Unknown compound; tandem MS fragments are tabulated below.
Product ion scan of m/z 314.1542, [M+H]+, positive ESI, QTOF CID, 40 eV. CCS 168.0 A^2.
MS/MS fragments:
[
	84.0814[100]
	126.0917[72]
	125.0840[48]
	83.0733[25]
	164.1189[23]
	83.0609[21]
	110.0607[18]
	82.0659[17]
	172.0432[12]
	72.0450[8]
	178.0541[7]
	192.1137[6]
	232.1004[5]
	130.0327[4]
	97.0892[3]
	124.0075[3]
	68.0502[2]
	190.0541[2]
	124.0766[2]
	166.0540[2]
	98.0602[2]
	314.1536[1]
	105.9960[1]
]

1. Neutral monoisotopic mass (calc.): 313.1460
2. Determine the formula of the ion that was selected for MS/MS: C14H24N3O3S+
3. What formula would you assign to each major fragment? 126.0917 C7H12NO+, 125.0840 C7H11NO+, 84.0814 C5H10N+
4. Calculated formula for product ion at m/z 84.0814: C5H10N+
5. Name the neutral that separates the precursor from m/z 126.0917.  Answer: C7H12N2O2S
6. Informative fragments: 84.0814 = tetrahydropyridinium (piperidine type)
7. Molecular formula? C14H23N3O3S
8. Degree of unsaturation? 5
9. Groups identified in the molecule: amide, piperidine, imidazole
10. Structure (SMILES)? Cc1nccn1C1CCCN(C(=O)CS(=O)(=O)C(C)C)C1
11. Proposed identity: 1-[3-(2-methyl-1H-imidazol-1-yl)piperidin-1-yl]-2-(propane-2-sulfonyl)ethan-1-one
